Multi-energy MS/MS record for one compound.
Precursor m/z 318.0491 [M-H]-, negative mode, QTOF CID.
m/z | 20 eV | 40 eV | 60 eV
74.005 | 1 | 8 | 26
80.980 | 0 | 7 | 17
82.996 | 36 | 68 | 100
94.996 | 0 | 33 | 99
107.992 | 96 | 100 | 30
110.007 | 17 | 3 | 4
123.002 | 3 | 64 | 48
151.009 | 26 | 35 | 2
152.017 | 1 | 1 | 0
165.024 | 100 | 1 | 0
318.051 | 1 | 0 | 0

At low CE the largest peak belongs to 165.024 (C6H5N4S-); by high CE, 82.996 (C4H3S-) is largest.
Q: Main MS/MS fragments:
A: 165.024 C6H5N4S-; 151.009 C5H3N4S-; 110.007 C5H4NS-; 107.992 C5H2NS-; 94.996 C5H3S-; 82.996 C4H3S-; 80.980 C4HS-
Q: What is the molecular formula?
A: C13H13N5OS2
Q: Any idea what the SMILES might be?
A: CC(NC(=O)Cn1nnc(-c2cccs2)n1)c1cccs1
